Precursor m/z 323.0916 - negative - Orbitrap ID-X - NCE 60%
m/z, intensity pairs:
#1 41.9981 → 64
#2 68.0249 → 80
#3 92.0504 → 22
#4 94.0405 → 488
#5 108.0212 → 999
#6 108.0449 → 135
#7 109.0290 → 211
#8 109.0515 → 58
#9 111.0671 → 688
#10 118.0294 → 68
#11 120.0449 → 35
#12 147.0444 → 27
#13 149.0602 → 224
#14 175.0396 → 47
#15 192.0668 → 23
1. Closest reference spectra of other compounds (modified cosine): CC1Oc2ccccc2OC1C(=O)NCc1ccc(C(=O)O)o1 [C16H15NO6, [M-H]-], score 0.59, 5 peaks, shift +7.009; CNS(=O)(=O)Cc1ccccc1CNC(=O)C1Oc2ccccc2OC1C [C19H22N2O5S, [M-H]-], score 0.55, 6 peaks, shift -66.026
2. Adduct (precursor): [M+Cl]-
3. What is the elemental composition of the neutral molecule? C14H16N4O3
4. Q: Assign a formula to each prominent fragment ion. 120.0449 C7H6NO-; 118.0294 C7H4NO-; 111.0671 C4H7N4-; 109.0515 C4H5N4-; 108.0449 C6H6NO-; 94.0405 C4H4N3-; 68.0249 C2H2N3-; 41.9981 CNO-
5. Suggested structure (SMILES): CC(NC(=O)C1Oc2ccccc2OC1C)c1ncn[nH]1
